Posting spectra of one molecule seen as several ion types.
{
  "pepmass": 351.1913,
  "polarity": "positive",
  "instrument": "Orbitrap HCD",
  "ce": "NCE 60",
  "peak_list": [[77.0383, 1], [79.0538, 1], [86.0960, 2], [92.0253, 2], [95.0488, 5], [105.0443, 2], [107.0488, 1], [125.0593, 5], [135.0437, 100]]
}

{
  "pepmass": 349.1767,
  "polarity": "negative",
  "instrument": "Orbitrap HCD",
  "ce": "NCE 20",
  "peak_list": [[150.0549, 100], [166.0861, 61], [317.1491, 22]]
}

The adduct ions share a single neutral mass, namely 350.1840 from 351.1913 as [M+H]+, 350.1840 from 349.1767 as [M-H]-.
Formula: C18H26N2O5
Fragments: from the [M+H]+ precursor, 135.0437 C8H7O2+; 125.0593 C7H9O2+; 95.0488 C6H7O+
Smiles: COC(=O)C(CC(C)C)NC(=O)CCNC(=O)c1ccc(OC)cc1
